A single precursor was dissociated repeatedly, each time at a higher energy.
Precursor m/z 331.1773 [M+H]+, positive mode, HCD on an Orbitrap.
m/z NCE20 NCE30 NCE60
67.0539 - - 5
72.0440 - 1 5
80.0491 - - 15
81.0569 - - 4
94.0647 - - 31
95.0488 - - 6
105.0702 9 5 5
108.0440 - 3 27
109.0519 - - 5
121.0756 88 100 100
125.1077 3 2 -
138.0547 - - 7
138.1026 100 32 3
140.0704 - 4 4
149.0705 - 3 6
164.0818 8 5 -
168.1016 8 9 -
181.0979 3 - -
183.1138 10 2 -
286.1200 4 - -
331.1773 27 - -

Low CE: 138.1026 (C7H12N3+) most intense. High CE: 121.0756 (C7H9N2+) most intense.
- Key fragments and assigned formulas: 138.1026 C7H12N3+, 121.0756 C7H9N2+, 108.0440 C6H6NO+, 94.0647 C6H8N+, 80.0491 C5H6N+
- Assigned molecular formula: C17H22N4O3
- Output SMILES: CCOc1ccc(NC(=O)NC2CCc3[nH]ncc3C2)cc1OC
